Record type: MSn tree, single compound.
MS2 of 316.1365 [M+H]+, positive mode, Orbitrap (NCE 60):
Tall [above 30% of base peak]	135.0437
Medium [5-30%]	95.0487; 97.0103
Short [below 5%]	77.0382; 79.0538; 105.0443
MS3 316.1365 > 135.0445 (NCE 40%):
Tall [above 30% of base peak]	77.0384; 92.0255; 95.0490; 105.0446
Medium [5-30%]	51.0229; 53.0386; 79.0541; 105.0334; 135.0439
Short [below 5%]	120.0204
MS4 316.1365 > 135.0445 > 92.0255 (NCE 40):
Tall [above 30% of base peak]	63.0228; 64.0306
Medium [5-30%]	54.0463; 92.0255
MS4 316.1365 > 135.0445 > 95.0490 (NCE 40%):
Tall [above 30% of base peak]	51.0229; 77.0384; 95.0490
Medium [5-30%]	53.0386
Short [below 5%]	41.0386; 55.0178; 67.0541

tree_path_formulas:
C18H22NO2S+ -(C10H15NS)-> C8H7O2+ -(C2H3O)-> C6H4O+
C18H22NO2S+ -(C10H15NS)-> C8H7O2+ -(C2O)-> C6H7O+
State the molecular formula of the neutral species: C18H21NO2S
Translate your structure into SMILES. COc1ccccc1C(=O)NCC1(c2ccsc2)CCCC1
